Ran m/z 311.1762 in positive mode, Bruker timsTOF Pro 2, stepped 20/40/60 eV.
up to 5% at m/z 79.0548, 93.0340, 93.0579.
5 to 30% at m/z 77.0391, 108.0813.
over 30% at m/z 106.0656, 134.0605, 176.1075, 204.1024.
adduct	[M+H]+
formula	C19H22N2O2
rdbe	10
smiles	CN(C(=O)CCCC(=O)N(C)c1ccccc1)c1ccccc1
name	N,N'-dimethyl-N,N'-diphenylpentanediamide
